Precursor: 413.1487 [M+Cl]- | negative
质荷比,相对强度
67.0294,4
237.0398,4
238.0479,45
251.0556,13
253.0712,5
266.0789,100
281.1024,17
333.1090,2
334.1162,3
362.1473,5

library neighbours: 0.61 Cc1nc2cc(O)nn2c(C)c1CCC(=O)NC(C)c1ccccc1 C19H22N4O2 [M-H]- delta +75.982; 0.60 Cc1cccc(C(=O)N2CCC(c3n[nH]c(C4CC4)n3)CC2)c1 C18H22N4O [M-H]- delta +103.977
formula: C20H22N6O2
smiles: CCn1nccc1C(=O)Nc1cc(-c2cc3c(OC)cccc3n2CC)[nH]n1
instrument: Orbitrap ID-X
collision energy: NCE 60
